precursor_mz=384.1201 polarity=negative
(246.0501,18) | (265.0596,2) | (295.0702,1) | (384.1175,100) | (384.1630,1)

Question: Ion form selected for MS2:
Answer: [M-H]-
Question: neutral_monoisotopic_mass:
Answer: 385.1274
Question: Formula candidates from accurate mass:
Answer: C19H19N3O6 (0.0 ppm), C18H14F3N7 (+2.9 ppm), C16H26ClF2NO3S (-4.2 ppm); 59 CHNOPSFCl formulas within 5 ppm
Question: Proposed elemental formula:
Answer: C19H19N3O6
Question: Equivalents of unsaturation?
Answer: 12
Question: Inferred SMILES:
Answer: COc1cccc(C2C3=C(COC3=O)Nc3c2c(=O)n(C)c(=O)n3C)c1OC
Question: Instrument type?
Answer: Orbitrap ID-X
Question: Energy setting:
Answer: NCE 20
